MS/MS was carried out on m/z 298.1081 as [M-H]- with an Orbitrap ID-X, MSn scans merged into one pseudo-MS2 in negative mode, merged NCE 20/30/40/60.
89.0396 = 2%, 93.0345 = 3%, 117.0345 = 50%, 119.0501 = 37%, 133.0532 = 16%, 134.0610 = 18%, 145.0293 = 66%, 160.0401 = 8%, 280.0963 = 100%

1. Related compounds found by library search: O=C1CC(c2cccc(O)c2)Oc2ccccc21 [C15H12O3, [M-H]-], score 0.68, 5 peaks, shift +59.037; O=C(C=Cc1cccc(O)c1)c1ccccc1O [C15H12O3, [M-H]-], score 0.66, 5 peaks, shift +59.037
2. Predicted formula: C17H17NO4
3. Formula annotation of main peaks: 280.0963 C17H14NO3-; 145.0293 C9H5O2-; 134.0610 C8H8NO-; 119.0501 C8H7O-; 117.0345 C8H5O-
4. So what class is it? Phenylpropanoids and polyketides > Cinnamic acids and derivatives > Hydroxycinnamic acids and derivatives
5. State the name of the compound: N-trans-p-Coumaroyloctopamine
6. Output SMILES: O=C(C=Cc1ccc(O)cc1)NCC(O)c1ccc(O)cc1
